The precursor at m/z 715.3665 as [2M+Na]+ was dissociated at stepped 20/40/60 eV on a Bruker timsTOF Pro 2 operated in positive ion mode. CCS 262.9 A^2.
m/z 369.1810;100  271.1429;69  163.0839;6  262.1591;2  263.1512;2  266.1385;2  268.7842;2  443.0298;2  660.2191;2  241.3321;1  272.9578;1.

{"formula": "C19H26N2O4", "fragments": "271.1429 C14H20N2NaO2+; 163.0839 C7H12N2NaO+", "smiles": "Cc1ccccc1OC(C)C(=O)N1CCN(C(C(=O)O)C2CC2)CC1"}
